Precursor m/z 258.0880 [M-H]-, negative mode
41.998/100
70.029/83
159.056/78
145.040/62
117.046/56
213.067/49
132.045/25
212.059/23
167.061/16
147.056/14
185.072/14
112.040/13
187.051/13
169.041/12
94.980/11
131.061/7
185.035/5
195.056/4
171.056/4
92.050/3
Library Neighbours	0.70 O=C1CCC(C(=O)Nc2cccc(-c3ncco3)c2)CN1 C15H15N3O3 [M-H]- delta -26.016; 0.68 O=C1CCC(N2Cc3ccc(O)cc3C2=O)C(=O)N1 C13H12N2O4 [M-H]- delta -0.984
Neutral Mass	259.0957
Formula	C13H13N3O3
Fragments	159.056 C9H7N2O-, 145.040 C8H5N2O-, 117.046 C7H5N2-, 70.029 C3H4NO-, 41.998 CNO-
Class	Isoindoles and derivatives / Isoindolines
Name	Lenalidomide
Smiles	Nc1cccc2c1CN(C1CCC(=O)NC1=O)C2=O
Instrument	Orbitrap ID-X
Collision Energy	NCE 60
